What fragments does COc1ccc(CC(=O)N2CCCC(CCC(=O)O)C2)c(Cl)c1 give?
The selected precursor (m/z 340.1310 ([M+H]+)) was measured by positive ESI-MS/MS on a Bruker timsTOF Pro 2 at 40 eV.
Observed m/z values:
Large (>30%) | 155.026, 140.108, 96.082
Medium (5-30%) | 158.118
CCS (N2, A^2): 177.9
